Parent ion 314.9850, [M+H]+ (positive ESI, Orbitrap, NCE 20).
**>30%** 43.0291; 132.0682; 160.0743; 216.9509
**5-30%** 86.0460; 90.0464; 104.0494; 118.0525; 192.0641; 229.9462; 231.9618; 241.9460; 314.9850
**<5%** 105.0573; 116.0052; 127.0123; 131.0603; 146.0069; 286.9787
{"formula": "C8H7IN6", "smiles": "Nc1nnnn1N=Cc1cccc(I)c1"}
